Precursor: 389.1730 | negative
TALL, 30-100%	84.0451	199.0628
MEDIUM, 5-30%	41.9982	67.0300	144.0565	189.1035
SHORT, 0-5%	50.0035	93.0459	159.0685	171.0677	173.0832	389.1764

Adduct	[M-H]-
Formula	C21H22N6O2
Fragments	199.0628 C10H7N4O-, 189.1035 C11H13N2O-, 171.0677 C9H7N4-, 144.0565 C8H6N3-, 84.0451 C4H6NO-, 67.0300 C3H3N2-, 41.9982 CNO-
Diagnostic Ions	41.9982 = cyanate
Rdbe	14
Smiles	O=C(NCc1ccc(-n2ccnc2)nc1)Nc1ccc(CN2CCCC2=O)cc1
Instrument	Orbitrap ID-X, MSn scans merged into one pseudo-MS2
Collision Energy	merged NCE 20/30/40/60
